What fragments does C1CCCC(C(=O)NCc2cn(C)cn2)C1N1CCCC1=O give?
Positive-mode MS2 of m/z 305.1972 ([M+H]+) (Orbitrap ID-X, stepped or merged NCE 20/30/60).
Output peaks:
MINOR (≤ 5 %) | 220.1447, 287.1871
MODERATE (5–30 %) | 79.0539, 86.0597, 95.0601, 305.1977
MAJOR (> 30 %) | 81.0695, 109.0645, 194.1176
